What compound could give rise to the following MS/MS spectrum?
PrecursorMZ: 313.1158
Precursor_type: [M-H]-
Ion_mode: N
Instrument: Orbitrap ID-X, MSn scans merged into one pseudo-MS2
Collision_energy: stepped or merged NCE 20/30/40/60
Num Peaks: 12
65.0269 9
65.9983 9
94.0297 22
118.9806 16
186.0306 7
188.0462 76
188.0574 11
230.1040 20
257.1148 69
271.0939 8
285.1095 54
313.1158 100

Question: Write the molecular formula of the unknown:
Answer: C13H14N8O2
Question: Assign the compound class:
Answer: Organonitrogen compounds / Amines
Question: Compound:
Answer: Molidustat
Question: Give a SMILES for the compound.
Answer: O=c1c(-n2ccnn2)c[nH]n1-c1cc(N2CCOCC2)ncn1
